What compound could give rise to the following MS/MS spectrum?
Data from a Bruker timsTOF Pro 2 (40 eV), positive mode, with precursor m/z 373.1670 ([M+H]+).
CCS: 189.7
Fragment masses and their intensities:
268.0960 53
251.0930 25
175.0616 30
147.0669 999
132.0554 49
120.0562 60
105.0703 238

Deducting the [M+H]+ adduct from the precursor gives 373.1670 - 1.0073 = 372.1597 Da.
82 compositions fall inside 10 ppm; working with C22H20N4O2 (+2.9 ppm; RDBE 15).
MS2 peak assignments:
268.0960 C14H12N4O2+, loss of C8H9
175.0616 C8H7N4O+, loss of C14H14O
147.0669 C7H7N4+, loss of C15H14O2
132.0554 C7H6N3+, loss of C15H15NO2
120.0562 C6H6N3+, loss of C16H15NO2
105.0703 C8H9+, loss of C14H12N4O2
Identification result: 2-[(3-methylphenyl)methoxy]-N-({[1,2,4]triazolo[4,3-a]pyridin-3-yl}methyl)benzamide (C22H20N4O2) with SMILES c1ccn2c(CNC(=O)c3ccccc3OCc3cccc(C)c3)nnc2c1.
